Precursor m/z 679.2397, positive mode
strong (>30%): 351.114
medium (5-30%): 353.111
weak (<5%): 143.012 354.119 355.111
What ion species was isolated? [2M+Na]+
What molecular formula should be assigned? C18H20N2O2S
Rings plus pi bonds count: 10
Instrument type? Bruker timsTOF Pro 2
CE: 40 eV
CCS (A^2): 253.4
